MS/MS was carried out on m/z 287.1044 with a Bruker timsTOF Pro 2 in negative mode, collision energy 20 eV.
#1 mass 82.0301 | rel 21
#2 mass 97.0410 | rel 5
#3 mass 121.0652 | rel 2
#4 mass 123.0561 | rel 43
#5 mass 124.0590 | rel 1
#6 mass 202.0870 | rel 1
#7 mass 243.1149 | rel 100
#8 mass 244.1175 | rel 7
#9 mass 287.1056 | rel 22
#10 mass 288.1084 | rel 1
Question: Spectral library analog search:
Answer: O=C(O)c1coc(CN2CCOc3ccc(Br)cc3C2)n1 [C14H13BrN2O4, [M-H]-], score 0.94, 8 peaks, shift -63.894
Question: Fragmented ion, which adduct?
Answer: [M-H]-
Question: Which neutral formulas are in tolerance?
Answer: C15H16N2O4 (+2.3 ppm), C18H15F3 (-3.2 ppm), C13H21FN2S2 (-4.7 ppm), C13H13FN6O (-6.3 ppm), C7H21ClN6O2S (-6.4 ppm); 38 CHNOPSFCl formulas within 10 ppm
Question: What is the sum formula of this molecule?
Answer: C15H16N2O4
Question: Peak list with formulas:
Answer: 243.1149 C14H15N2O2-, 123.0561 C6H7N2O-, 97.0410 C4H5N2O-, 82.0301 C4H4NO-
Question: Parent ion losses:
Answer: CO2 (carbon dioxide) to 243.1149
Question: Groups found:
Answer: carboxylic acid; tertiary amine; benzene ring
Question: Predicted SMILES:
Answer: Cc1ccc2c(c1)CN(Cc1nc(C(=O)O)co1)CCO2
